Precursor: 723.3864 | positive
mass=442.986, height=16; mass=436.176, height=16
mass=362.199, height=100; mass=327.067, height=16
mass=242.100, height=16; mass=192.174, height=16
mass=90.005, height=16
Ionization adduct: [2M+H]+
Molecular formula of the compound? C21H23N5O
Calculated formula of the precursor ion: C42H47N10O2+
Major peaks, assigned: 362.199 C21H24N5O+
Elucidated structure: Cc1ccccc1CN1CCN(C(=O)c2ccc(-c3ncn[nH]3)cc2)CC1
Common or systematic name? 1-[(2-methylphenyl)methyl]-4-[4-(1H-1,2,4-triazol-5-yl)benzoyl]piperazine
MS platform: Bruker timsTOF Pro 2
Which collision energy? 40 eV
CCS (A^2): 274.1
